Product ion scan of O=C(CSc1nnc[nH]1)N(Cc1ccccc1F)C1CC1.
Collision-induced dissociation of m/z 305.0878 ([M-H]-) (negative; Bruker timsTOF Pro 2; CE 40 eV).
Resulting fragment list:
68.0254 3
70.9837 15
84.9865 4
98.9896 100
99.9971 53
111.9979 86
112.9813 9
139.9927 40
CCS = 166.2
